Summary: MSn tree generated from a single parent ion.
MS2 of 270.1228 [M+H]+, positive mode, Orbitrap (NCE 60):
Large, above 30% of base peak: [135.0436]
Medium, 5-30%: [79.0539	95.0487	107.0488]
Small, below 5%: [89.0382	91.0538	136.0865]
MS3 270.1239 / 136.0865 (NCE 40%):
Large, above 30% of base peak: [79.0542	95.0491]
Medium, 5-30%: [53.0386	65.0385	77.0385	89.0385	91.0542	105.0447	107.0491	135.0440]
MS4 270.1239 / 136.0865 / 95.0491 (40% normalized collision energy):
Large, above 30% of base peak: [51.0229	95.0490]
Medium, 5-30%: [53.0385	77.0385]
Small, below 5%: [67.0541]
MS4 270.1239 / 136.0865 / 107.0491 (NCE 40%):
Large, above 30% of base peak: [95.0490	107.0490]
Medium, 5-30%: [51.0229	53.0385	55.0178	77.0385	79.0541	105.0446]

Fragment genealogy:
C15H16N3O2+, minus C8H6O2 gives C7H10N3+
Formula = C15H15N3O2
Smiles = O=C(O)c1cccc(CNc2ncnc3c2CCC3)c1
